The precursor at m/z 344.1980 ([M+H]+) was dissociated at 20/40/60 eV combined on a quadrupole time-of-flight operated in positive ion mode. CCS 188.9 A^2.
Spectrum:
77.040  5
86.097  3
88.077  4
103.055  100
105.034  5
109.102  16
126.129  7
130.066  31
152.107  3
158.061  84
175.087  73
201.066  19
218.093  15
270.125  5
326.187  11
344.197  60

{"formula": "C19H25N3O3", "smiles": "CC1(C)CC(NC(=O)NCc2coc(-c3ccccc3)n2)C(C)(C)O1"}
